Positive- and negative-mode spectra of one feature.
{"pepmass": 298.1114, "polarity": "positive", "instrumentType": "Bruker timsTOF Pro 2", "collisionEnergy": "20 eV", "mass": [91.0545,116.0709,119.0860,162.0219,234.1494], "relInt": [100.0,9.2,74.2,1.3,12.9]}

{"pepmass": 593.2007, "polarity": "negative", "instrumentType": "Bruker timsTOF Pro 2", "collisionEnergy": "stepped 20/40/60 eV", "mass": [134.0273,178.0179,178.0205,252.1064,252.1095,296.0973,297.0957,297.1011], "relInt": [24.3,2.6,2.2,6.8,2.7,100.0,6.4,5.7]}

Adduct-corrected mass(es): 297.1041 from 298.1114 as [M+H]+, 297.1040 from 593.2007 as [2M-H]-.
{"formula": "C14H19NO4S", "fragments": "from the [2M-H]- precursor, 296.0973 C14H18NO4S-; 252.1064 C13H18NO2S-; 134.0273 C4H8NO2S-", "smiles": "CC(CS(=O)(=O)N1CC(C)(C(=O)O)C1)c1ccccc1"}
